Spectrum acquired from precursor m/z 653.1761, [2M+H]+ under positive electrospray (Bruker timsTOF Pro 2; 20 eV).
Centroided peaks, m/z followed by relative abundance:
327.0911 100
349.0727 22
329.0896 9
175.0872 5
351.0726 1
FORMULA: C16H14N4O2S
SMILES: O=C1NCCN(Cc2nc(-c3cccs3)no2)c2ccccc21
